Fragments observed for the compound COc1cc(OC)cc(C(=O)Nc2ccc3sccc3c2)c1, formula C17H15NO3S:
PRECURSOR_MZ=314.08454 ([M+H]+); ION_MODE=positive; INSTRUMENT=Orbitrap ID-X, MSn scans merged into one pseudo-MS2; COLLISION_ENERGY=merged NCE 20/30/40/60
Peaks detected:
Intense, >30% | 79.01771 107.01261 122.03602 [C7H6O2+] 137.05961 [C8H9O2+] 139.07526 [C8H11O2+] 155.07002 165.05458 [C9H9O3+] 314.08472 [C17H16NO3S+]
Moderate, 5-30% | 51.02288 66.04628 77.03844 [C6H5+] 79.05402 [C6H7+] 92.02553 [C6H4O+] 94.04118 [C6H6O+] 95.04896 [C6H7O+] 96.05688 [C6H8O+] 124.05173 [C7H8O2+] 125.05944 [C7H9O2+] 148.02131 [C8H6NS+]
